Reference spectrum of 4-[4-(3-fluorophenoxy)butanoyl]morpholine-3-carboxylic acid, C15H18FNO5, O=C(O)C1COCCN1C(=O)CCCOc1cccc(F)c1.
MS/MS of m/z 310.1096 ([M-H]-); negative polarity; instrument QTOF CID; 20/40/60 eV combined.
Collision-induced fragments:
m/z|Abundance|Ion
91.018|58|C6H3O-
111.025|1000|C6H4FO-
130.051|108|C5H8NO3-
310.109|70|C15H17FNO5-
Collision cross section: 246.0
